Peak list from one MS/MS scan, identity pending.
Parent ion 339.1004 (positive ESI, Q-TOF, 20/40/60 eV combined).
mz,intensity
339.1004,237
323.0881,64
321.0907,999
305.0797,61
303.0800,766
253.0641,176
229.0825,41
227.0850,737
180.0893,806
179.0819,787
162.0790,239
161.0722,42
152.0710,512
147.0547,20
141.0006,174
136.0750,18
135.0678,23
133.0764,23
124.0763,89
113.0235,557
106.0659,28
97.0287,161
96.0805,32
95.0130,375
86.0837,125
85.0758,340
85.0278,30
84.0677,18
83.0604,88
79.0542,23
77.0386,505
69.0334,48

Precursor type [M+H]+; M(neutral) = 339.1004 - 1.0073 = 338.0931 Da.
Candidates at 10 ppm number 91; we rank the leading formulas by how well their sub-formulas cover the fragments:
C13H20F2N2O2S2 -0.9 ppm, 97%
C15H18N2O5S -1.5 ppm, 95%
C13H12F2N6O3 -2.3 ppm, 82%
C17H15N4O2P -0.4 ppm, 78%
C9H19N6O4PS +1.5 ppm, 74%
Equal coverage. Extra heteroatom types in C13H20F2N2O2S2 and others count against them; C15H18N2O5S stands (-1.5 ppm, RDBE 8).
Taking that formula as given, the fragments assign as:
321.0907 C15H17N2O4S+, loss of water (H2O)
303.0800 C15H15N2O3S+, loss of two waters (H4O2)
227.0850 C10H15N2O2S+, loss of C5H4O3
180.0893 C9H12N2O2+, loss of C6H7O3S
179.0819 C9H11N2O2+, loss of C6H8O3S
152.0710 C8H10NO2+, loss of C7H9NO3S
113.0235 C5H5O3+, loss of C10H14N2O2S
Fragmentation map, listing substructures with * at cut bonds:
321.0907 *C(=O)C1(C(=O)N2CCN(S(=O)(=O)c3ccccc3)CC2)CC1
227.0850 *N1CCN(S(=O)(=O)c2ccccc2)CC1
180.0893 *C(=O)C1(C(=O)N2CCN(*)CC2)CC1
179.0819 *C(=O)C1(C(=O)N2CCN(*)CC2)CC1
Solution: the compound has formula C15H18N2O5S and SMILES O=C(O)C1(C(=O)N2CCN(S(=O)(=O)c3ccccc3)CC2)CC1.
